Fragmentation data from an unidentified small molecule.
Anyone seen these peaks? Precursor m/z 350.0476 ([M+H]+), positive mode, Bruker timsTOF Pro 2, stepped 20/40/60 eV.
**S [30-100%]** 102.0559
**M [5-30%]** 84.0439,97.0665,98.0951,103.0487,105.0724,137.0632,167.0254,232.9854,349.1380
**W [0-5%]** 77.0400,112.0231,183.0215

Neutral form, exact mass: 349.0387. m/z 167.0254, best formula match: C9H8ClO+. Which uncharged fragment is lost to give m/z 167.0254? C4H9NO5S. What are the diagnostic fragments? 77.0400 = phenyl. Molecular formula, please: C13H16ClNO6S. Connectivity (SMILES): CC1Cc2cc(S(=O)(=O)NC(C(=O)O)C(C)O)cc(Cl)c2O1.
